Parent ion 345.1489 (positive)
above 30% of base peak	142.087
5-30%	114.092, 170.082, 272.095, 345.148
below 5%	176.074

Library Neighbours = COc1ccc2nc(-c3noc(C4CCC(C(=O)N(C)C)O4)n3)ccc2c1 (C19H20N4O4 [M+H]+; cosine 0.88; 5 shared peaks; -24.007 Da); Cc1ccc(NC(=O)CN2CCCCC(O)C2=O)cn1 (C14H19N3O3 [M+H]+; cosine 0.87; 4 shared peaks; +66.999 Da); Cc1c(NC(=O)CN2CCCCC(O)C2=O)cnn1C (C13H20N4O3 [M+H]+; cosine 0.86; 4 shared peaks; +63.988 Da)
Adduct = [M+H]+
Formula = C15H24N2O5S
Fragments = 272.095 C12H18NO4S+; 170.082 C8H12NO3+; 142.087 C7H12NO2+; 114.092 C6H12NO+
Groups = amide; sulfone
Smiles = CN(C)C(=O)C1CCC(C(=O)N(C2CC2)C2CCS(=O)(=O)C2)O1
Instrument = Bruker timsTOF Pro 2
Collision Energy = 20 eV
Ccs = 178.6
